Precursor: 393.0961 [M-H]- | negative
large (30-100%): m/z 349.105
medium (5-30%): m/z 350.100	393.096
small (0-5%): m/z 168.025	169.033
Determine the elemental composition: C18H22N2O4S2. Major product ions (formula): 349.105 C17H21N2O2S2-; 168.025 C8H8O2S-. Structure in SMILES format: Cc1ccc(S(=O)(=O)N2CCN(Cc3csc(C(=O)O)c3)CC2)cc1C. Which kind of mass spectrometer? Bruker timsTOF Pro 2. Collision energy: 20 eV. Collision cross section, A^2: 182.4.
